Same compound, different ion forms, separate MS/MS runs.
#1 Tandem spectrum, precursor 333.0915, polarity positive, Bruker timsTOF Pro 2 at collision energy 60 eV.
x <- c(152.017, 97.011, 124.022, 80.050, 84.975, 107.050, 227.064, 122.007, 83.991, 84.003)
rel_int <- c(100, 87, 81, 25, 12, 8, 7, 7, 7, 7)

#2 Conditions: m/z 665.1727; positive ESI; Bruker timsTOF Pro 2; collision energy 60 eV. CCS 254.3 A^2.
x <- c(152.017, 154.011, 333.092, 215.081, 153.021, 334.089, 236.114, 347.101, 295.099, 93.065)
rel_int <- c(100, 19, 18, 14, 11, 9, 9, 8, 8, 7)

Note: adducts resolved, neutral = 332.0842 from 333.0915 as [M+H]+, 332.0827 from 665.1727 as [2M+H]+.
- MolecularFormula: C16H16N2O4S
- Formula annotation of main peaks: from the [2M+H]+ precursor, 152.017 C7H6NOS+
- Elucidated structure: Cc1cc(OCC(=O)O)ccc1NC(=O)c1csc(C2CC2)n1
